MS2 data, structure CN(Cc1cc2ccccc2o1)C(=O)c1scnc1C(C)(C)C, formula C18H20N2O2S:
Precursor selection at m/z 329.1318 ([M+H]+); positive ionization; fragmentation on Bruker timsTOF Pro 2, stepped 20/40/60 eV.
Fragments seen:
77.0390|5.1
99.0140|3.8
103.0545|4.9
126.0374|3.4
131.0494|62.7
183.0590|7.1
197.0746|20.6
329.1326|100.0
